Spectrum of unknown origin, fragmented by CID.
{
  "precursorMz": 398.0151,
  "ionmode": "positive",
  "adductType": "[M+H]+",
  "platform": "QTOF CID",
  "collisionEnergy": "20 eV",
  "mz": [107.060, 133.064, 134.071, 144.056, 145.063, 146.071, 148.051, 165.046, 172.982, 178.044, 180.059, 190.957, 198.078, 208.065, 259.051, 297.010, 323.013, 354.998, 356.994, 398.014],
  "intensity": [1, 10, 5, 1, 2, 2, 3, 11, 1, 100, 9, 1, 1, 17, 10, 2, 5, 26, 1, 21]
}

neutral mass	397.0070
formula	C14H12ClN5O3S2
groups	phenol, aniline nitrogen, sulfonamide, thioether, benzene ring, aryl chloride
smiles	CSc1nnnn1-c1cccc(NS(=O)(=O)c2cccc(Cl)c2O)c1
name	3-chloro-2-hydroxy-N-{3-[5-(methylsulfanyl)-1H-1,2,3,4-tetrazol-1-yl]phenyl}benzene-1-sulfonamide
